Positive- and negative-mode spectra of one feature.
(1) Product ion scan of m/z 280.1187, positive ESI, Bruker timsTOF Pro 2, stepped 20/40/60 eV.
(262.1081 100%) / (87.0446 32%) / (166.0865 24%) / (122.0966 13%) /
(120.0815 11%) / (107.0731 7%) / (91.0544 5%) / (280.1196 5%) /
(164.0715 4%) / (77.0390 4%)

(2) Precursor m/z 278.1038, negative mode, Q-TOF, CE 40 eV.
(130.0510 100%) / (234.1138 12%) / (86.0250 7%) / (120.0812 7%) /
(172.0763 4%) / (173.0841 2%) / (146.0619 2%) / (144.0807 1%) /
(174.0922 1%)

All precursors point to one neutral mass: 279.1114 from 280.1187 as [M+H]+, 279.1111 from 278.1038 as [M-H]-.
Question: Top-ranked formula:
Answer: C14H17NO5
Question: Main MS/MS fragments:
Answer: from the [M+H]+ precursor, 262.1081 C14H16NO4+, 166.0865 C9H12NO2+, 122.0966 C8H12N+, 120.0815 C8H10N+, 87.0446 C4H7O2+
Question: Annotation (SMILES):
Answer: Cc1cc(C)c(C(=O)O)cc1NC(=O)C1COCCO1
Question: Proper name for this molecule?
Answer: 5-(1,4-dioxane-2-amido)-2,4-dimethylbenzoic acid
